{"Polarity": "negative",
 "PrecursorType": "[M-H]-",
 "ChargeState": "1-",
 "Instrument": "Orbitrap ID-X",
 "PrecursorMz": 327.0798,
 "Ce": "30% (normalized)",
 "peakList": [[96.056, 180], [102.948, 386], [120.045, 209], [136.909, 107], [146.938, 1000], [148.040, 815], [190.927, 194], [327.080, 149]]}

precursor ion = C17H15N2O3S-
formula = C17H16N2O3S
rdbe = 11
smiles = O=C(Cn1c(=O)oc2ccccc21)NCC1(c2ccsc2)CC1
